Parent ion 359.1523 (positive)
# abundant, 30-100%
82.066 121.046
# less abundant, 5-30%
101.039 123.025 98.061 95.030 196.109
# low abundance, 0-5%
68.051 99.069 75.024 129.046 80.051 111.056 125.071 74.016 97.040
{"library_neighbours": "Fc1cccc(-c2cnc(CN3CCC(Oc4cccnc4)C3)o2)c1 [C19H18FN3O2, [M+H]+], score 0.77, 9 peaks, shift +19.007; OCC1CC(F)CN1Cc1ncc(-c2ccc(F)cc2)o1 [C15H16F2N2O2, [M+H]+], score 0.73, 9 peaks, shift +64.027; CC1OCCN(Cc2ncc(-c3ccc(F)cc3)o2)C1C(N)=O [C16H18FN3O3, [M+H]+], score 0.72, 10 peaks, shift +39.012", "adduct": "[M+H]+", "formula": "C18H19FN4O3", "fragments": "98.061 C5H8NO+, 95.030 C6H4F+, 82.066 C5H8N+", "smiles": "N1(Cc2ncc(-c3cccc(F)c3)o2)CC(O)C(Oc2cnn(C)c2)C1", "name": "(3R,4R)-1-{[5-(3-fluorophenyl)-1,3-oxazol-2-yl]methyl}-4-[(1-methyl-1H-pyrazol-4-yl)oxy]pyrrolidin-3-ol", "instrument": "Bruker timsTOF Pro 2", "collision_energy": "60 eV", "ccs": "192.9"}
